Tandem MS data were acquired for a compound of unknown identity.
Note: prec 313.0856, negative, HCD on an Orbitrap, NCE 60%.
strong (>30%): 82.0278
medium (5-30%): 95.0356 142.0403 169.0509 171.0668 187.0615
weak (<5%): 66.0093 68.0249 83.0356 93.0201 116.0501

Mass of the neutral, [M-H]- basis: 313.0856 + 1.0073 = 314.0929 Da
32 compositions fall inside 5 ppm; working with C16H15ClN4O (-1.8 ppm; RDBE 11).
Breaking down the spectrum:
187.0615 C9H7N4O-, loss of C7H7Cl
171.0668 C9H7N4-, loss of C7H7ClO
169.0509 C9H5N4-, loss of C7H9ClO
95.0356 C3H3N4-, loss of C13H11ClO
82.0278 C2H2N4-, loss of C14H12ClO
Possible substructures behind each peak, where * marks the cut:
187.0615 *Oc1ccccc1CNc1ncn[nH]1
171.0668 *c1ccccc1CNc1ncn[nH]1
95.0356 *CNc1ncn[nH]1
82.0278 *Nc1ncn[nH]1
Identity: N-{2-[(3-chlorobenzyl)oxy]benzyl}-1H-1,2,4-triazol-3-amine, C16H15ClN4O, structure Clc1cccc(COc2ccccc2CNc2ncn[nH]2)c1.
Isomers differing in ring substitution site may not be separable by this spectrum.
